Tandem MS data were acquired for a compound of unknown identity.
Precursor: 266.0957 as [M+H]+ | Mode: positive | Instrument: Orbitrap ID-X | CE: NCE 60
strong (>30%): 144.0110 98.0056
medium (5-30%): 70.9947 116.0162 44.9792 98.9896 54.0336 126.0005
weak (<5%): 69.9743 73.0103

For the [M+H]+ case the neutral comes to 266.0957 - 1.0073 = 265.0884 Da.
11 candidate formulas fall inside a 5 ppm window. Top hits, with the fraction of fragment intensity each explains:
C12H15N3O2S -0.3 ppm, 100%
C7H16ClN7S +2.9 ppm, 54%
C9H16FN3O3S -4.6 ppm, 100%
Candidate C12H15N3O2S preferred (-0.3 ppm, RDBE 7); candidates such as C9H16FN3O3S achieve the same coverage only with more heteroatom kinds.
Consistent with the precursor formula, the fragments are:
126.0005 C5H4NOS+, loss of C7H12N2O
98.0056 C4H4NS+, loss of C8H12N2O2
54.0336 C3H4N+, loss of C9H12N2O2S
Portions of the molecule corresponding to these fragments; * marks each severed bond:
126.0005 *C(=O)c1cc(C)sn1
98.0056 *c1cc(C)sn1
With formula C12H15N3O2S, the structure that explains the spectrum is Cc1cc(C(=O)N2CCC3(CNC(=O)C3)C2)ns1.
Similar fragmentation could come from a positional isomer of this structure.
